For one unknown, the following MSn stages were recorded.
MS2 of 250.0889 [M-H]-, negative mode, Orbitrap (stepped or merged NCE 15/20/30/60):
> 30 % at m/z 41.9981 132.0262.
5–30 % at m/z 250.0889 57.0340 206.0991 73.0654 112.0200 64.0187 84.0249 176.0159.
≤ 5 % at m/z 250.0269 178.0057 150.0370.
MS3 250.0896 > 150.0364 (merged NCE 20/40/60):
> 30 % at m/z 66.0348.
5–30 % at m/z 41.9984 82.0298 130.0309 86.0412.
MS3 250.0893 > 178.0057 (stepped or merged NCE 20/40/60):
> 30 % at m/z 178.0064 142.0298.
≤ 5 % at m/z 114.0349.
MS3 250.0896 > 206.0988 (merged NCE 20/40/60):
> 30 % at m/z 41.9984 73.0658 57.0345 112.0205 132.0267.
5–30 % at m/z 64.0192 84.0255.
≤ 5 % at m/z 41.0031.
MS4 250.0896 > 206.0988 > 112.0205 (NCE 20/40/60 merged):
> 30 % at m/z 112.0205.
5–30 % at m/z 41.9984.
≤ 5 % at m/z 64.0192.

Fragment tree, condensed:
C10H14F2NO4- -(CO2)-> C9H14F2NO2- -(C4H11FO)-> C5H3FNO-
FORMULA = C10H15F2NO4
SMILES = CC(C)(C)OC(=O)NCC1C(C(=O)O)C1(F)F
